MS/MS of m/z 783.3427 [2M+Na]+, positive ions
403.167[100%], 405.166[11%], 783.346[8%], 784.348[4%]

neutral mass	380.1770
formula	C19H28N2O4S
instrument	Bruker timsTOF Pro 2
collision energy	stepped 20/40/60 eV
ccs	272.9
